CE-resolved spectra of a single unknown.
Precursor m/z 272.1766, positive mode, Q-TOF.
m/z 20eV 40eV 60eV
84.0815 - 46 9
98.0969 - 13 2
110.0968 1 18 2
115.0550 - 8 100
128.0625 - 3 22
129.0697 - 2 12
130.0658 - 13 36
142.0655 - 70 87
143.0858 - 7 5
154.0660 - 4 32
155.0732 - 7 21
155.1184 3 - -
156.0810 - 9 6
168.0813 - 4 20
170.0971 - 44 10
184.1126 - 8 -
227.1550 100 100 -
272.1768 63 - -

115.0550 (C9H7+) becomes the base peak at high energy, while 227.1550 (C15H19N2+) holds that role at low energy.
Ionized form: [M+H]+. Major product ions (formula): 227.1550 C15H19N2+; 170.0971 C12H12N+; 168.0813 C12H10N+; 155.0732 C11H9N+; 154.0660 C11H8N+; 142.0655 C10H8N+; 130.0658 C9H8N+; 129.0697 C10H9+. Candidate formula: C16H21N3O. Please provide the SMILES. C1CC(c2c[nH]c3ccccc23)CCN1C(C)C(N)=O. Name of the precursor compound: 2-[4-(1H-indol-3-yl)piperidin-1-yl]propanamide.
